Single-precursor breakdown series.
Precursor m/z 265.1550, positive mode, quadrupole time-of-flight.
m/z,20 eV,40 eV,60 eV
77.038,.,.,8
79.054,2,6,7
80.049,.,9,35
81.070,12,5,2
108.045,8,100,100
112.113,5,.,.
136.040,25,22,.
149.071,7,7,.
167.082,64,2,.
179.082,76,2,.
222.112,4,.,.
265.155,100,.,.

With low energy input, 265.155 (C14H21N2O3+) is the prominent product ion; with high energy input, 108.045 (C6H6NO+) is.
Question: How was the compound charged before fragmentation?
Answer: [M+H]+
Question: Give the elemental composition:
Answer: C14H20N2O3
Question: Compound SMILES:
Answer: Cc1cc(O)nc(C(=O)N(C)CCC2CCCO2)c1
